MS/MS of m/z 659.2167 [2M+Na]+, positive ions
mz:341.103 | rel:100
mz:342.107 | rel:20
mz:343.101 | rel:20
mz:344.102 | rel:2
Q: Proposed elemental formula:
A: C17H19ClN2O2
Q: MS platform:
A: Bruker timsTOF Pro 2
Q: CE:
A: 60 eV
Q: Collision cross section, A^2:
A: 252.0
